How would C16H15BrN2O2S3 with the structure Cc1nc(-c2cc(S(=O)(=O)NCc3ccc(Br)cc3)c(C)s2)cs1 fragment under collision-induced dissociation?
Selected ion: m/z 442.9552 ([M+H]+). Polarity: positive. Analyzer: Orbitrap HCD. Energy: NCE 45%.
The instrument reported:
MAJOR [30-100%]	195.0169 [C9H9NS2+]	168.9647 [C7H6Br+]
MODERATE [5-30%]	210.0041	196.0248 [C9H10NS2+]	194.0092 [C9H8NS2+]	152.9825
MINOR [0-5%]	442.9545 [C16H16BrN2O2S3+]	257.9711 [C9H8NO2S3+]	153.9905	150.0370
